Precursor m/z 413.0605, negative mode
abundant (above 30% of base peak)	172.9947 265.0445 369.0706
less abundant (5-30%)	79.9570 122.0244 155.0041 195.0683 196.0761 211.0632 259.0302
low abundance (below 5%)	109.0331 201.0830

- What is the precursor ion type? [M-H]-
- Molecular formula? C20H15FN2O5S
- Determine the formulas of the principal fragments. 369.0706 C19H14FN2O3S-; 196.0761 C13H10NO-; 172.9947 C6H4FNO2S-; 155.0041 C6H5NO2S-; 79.9570 O3S-
- Structure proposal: O=C(O)c1ccccc1C(=O)Nc1ccc(S(=O)(=O)Nc2ccc(F)cc2)cc1
- Instrument: Orbitrap ID-X
- Which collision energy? NCE 30
